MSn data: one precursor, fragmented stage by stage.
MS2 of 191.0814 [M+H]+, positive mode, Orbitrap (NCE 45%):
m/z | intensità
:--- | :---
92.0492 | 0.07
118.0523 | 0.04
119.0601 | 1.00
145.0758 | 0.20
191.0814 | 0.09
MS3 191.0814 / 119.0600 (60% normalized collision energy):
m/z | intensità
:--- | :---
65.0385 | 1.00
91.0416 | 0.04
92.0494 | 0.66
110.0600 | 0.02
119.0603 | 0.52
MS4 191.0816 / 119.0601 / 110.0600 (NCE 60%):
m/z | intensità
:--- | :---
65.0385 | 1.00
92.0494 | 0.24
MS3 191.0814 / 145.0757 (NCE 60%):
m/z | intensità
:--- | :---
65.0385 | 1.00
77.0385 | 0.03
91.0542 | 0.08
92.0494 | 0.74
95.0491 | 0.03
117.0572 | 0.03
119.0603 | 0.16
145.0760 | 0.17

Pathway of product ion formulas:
C10H11N2O2+, minus C3H4O2 gives C7H7N2+
C10H11N2O2+, minus CH2O2 gives C9H9N2+
{"formula": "C10H10N2O2", "smiles": "CC(C(=O)O)n1cnc2ccccc21"}
